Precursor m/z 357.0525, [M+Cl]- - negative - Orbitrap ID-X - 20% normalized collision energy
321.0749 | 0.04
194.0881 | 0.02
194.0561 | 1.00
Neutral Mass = 322.0833
Candidate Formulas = C14H15ClN4O3 (-0.5 ppm), C13H19ClO7 (+3.6 ppm), C12H19O8P (+4.2 ppm); 43 CHNOPSFCl formulas within 5 ppm
Formula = C14H15ClN4O3
Fragments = 321.0749 C14H14ClN4O3-
Neutral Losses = ClH (hydrogen chloride) to 321.0749
Smiles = COCc1cc(=O)n(CC(=O)Nc2ccc(Cl)cc2)c(N)n1
Name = 2-[2-AMINO-4-(METHOXYMETHYL)-6-OXO-1,6-DIHYDROPYRIMIDIN-1-YL]-N-(4-CHLOROPHENYL)ACETAMIDE
